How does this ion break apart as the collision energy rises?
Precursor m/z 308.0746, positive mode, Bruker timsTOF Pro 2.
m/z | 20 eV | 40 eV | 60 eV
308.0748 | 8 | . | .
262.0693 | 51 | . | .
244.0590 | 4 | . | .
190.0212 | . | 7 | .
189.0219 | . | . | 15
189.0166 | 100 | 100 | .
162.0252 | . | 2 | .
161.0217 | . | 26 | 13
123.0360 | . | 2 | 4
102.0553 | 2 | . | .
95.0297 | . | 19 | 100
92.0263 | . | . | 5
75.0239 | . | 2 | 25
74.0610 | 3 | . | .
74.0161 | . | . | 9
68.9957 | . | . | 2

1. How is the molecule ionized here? [M+H]+
2. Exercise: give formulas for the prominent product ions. 262.0693 C11H11F3NO3+, 189.0166 C8H4F3O2+, 161.0217 C7H4F3O+
3. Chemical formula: C12H12F3NO5
4. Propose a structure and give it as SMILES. CC(O)(CNC(=O)c1cccc(OC(F)(F)F)c1)C(=O)O
